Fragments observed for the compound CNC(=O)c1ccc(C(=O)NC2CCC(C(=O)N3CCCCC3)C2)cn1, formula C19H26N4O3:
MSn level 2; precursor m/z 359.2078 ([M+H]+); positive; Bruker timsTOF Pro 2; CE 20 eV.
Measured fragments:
# Big peaks (over 30%)
163.0511 274.1195 359.2086
# Mid-size peaks (5 to 30%)
86.0974 180.1391
# Small peaks (up to 5%)
162.0672
